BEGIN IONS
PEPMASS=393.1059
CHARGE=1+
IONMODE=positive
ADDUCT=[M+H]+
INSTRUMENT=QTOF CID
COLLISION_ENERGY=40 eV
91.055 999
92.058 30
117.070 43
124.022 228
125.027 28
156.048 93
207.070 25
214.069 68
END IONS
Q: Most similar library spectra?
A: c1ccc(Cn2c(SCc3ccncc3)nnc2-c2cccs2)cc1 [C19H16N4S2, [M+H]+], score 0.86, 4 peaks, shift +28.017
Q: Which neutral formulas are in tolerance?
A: C17H20N4O3S2 (+2.4 ppm), C15H17N6O5P (-3.0 ppm), C13H24F3N2O2PS2 (+4.4 ppm), C10H20F3N6O3PS (-5.4 ppm), C27H14F2O (-6.8 ppm); 188 CHNOPSFCl formulas within 10 ppm
Q: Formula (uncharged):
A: C17H20N4O3S2
Q: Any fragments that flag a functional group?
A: 91.055 = benzyl/tropylium
Q: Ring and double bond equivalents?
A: 10
Q: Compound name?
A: 4-benzyl-3-{[2-(1-methoxyethyl)-1,3-thiazol-4-yl]methanesulfonyl}-5-methyl-4H-1,2,4-triazole
Q: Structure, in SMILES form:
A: c1(CS(=O)(=O)c2nnc(C)n2Cc2ccccc2)csc(C(C)OC)n1
